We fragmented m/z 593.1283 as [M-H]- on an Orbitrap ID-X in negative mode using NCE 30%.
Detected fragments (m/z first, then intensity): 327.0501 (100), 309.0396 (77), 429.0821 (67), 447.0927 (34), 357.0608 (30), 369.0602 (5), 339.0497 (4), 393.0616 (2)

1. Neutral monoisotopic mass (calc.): 594.1373
2. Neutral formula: C30H26O13
3. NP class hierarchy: Shikimates and Phenylpropanoids; Flavonoids; Flavones
4. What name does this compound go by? Orientin-2''-O-p-trans-coumarate
5. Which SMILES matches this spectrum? O=C(C=Cc1ccc(O)cc1)OC1C(c2c(O)cc(O)c3c(=O)cc(-c4ccc(O)c(O)c4)oc23)OC(CO)C(O)C1O
6. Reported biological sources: Trigonella foenum-graecum
